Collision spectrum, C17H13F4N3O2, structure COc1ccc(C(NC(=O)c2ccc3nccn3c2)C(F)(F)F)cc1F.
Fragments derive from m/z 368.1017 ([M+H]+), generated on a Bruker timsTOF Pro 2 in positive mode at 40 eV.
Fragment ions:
- [118.0531,100.0] C7H6N2+
- [242.0541,60.6] C10H7F3N3O+
- [368.1023,60.3] C17H14F4N3O2+
- [145.0401,56.2] C8H5N2O+
- [162.0667,16.1] C8H8N3O+
- [117.0452,15.3] C7H5N2+
- [353.0787,14.3] C16H11F4N3O2+
- [144.0561,12.1] C8H6N3+
CCS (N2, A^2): 190.6
